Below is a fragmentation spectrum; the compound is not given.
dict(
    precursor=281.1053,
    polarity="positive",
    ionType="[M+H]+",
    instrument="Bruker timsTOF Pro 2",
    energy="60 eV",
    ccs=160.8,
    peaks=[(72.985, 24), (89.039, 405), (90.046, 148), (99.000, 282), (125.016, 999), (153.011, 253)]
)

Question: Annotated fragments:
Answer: 153.011 C8H6ClO+; 125.016 C7H6Cl+; 89.039 C7H5+
Question: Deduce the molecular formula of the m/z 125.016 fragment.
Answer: C7H6Cl+
Question: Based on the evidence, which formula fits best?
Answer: C14H17ClN2O2
Question: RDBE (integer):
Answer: 7
Question: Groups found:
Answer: amide; benzene ring; pyrrolidine; aryl chloride
Question: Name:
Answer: (3S,4S)-1-(2-chloro-4-methylbenzoyl)-4-methylpyrrolidine-3-carboxamide
Question: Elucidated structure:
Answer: Cc1ccc(C(=O)N2CC(C)C(C(N)=O)C2)c(Cl)c1
